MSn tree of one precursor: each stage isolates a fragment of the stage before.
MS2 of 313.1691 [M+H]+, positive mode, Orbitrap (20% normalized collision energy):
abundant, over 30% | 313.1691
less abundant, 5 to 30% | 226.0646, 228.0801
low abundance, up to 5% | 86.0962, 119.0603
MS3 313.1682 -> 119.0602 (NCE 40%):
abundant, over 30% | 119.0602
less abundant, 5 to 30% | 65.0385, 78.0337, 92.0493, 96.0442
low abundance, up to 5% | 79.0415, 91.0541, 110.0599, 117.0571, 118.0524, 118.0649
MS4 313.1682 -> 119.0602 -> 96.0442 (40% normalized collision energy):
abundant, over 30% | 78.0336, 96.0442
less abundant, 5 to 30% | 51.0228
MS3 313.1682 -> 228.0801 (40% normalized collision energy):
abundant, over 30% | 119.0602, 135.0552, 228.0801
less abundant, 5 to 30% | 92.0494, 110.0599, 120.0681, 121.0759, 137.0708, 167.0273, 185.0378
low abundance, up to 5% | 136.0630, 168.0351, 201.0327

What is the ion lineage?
C14H25N4O2S+ -(C7H18N2O2S)-> C7H7N2+
C14H25N4O2S+ -(C5H11N)-> C9H14N3O2S+
formula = C14H24N4O2S
name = N-ethyl-2-(4-isopropyl-1-piperazinyl)-3-pyridinesulfonamide
smiles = CCNS(=O)(=O)c1cccnc1N1CCN(C(C)C)CC1
